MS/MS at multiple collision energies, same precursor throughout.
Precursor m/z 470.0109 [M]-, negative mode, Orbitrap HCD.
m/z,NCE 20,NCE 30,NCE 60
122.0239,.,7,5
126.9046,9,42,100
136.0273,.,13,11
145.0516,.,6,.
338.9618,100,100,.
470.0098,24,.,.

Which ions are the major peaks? 126.9046 I-. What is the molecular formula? C19H13IN5O2+. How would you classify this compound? Azoles / Tetrazoles. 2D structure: O=[N+]([O-])c1ccc(-[n+]2nc(-c3ccccc3)nn2-c2ccc(I)cc2)cc1. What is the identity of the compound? Iodonitrotetrazolium.
